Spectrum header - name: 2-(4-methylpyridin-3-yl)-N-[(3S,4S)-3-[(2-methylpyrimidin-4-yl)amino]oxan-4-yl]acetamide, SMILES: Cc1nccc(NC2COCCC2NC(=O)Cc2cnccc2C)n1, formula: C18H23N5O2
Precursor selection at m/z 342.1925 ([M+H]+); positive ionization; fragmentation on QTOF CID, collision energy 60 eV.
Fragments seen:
strong (>30%): 106.0659 [C7H8N+] 110.0719 [C5H8N3+] 134.0623 [C8H8NO+]
medium (5-30%): 77.0394 [C6H5+] 79.0551 83.0497 [C5H7O+] 93.0456 [C5H5N2+] 95.0612 [C5H7N2+] 100.0766 [C5H10NO+] 122.0724 [C6H8N3+] 136.0877 [C7H10N3+] 162.1038 [C9H12N3+] 164.0827 [C8H10N3O+] 174.1038 [C10H12N3+] 192.1132 [C10H14N3O+] 235.1196 [C11H15N4O2+]
Ion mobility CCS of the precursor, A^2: 176.2
